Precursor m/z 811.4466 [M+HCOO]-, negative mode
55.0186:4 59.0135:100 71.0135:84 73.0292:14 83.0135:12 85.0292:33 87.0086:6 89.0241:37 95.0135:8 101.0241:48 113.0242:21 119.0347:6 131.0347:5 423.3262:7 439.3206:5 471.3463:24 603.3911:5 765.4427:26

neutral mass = 766.4503
formula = C41H66O13
fragments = 765.4427 C41H65O13-; 471.3463 C30H47O4-; 113.0242 C5H5O3-; 101.0241 C4H5O3-; 89.0241 C3H5O3-; 85.0292 C4H5O2-; 71.0135 C3H3O2-; 59.0135 C2H3O2-
smiles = CC1(C)CCC2(C(=O)O)CCC3(C)C(=CCC4C5(C)CCC(OC6OCC(O)C(O)C6OC6OC(CO)C(O)C(O)C6O)C(C)(CO)C5CCC43C)C2C1
name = Cauloside C
instrument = Orbitrap ID-X
collision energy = merged NCE 15/20/60
